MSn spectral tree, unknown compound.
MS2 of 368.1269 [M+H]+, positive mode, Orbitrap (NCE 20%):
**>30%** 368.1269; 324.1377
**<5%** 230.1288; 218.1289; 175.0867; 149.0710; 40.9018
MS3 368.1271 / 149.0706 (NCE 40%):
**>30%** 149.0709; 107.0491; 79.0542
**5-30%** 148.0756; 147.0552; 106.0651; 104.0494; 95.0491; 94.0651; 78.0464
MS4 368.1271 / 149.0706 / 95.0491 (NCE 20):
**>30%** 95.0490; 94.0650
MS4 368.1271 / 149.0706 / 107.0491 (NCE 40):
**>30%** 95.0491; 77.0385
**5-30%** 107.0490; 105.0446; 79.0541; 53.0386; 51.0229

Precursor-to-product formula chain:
C16H22N3O5S+, minus C8H13NO4S gives C8H9N2O+, minus C2H2N2 gives C6H7O+
C16H22N3O5S+, minus C8H13NO4S gives C8H9N2O+, minus CH2N2 gives C7H7O+
- Formula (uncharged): C16H21N3O5S
- Putative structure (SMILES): Cc1ccc2oc(N3CCN(CCS(=O)(=O)CC(=O)O)CC3)nc2c1
